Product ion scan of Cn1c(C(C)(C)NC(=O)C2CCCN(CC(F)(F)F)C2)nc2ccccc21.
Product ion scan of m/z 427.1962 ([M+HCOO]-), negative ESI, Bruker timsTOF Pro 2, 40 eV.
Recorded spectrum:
131.0614 | 0.83 "C8H7N2-" / 148.0632 | 0.03 / 229.1167 | 0.33 / 249.1181 | 0.02 / 361.1850 | 1.00 "C19H23F2N4O-" / 381.1906 | 0.26 "C19H24F3N4O-"
Ion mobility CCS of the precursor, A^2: 200.4
